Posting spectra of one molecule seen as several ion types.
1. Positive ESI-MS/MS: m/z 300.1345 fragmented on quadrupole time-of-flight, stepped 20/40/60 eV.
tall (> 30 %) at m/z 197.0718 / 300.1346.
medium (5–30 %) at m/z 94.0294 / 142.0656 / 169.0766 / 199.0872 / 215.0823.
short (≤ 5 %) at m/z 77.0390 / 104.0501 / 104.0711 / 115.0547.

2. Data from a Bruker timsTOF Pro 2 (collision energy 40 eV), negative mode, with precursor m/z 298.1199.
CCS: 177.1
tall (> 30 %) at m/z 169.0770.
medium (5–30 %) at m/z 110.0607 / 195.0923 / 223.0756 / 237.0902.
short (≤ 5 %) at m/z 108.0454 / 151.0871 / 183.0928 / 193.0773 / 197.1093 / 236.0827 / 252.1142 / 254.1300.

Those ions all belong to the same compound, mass 299.1272 from 300.1345 as [M+H]+; 299.1272 from 298.1199 as [M-H]-.
1. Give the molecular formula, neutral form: C16H17N3O3
2. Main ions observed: from the [M+H]+ precursor, 199.0872 C12H11N2O+, 197.0718 C12H9N2O+, 169.0766 C11H9N2+, 94.0294 C5H4NO+
3. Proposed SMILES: Cc1nc(-c2ccccc2)ncc1C(=O)N(C)C(C)C(=O)O
4. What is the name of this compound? 2-[N-methyl-1-(4-methyl-2-phenylpyrimidin-5-yl)formamido]propanoic acid
